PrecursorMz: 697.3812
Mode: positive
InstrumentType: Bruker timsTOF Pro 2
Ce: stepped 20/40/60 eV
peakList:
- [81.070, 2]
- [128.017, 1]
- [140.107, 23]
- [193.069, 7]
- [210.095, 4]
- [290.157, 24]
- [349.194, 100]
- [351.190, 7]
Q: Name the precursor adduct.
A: [2M+H]+
Q: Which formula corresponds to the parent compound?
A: C19H28N2O2S
Q: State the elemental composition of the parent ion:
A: C38H57N4O4S2+
Q: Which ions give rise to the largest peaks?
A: 349.194 C19H29N2O2S+, 290.157 C17H24NOS+, 210.095 C11H16NOS+, 193.069 C11H13OS+, 140.107 C8H14NO+
Q: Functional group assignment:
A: amide, thiophene
Q: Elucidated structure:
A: CC(=O)NC1CCC(NC(=O)c2csc(C3CCCCC3)c2)CC1
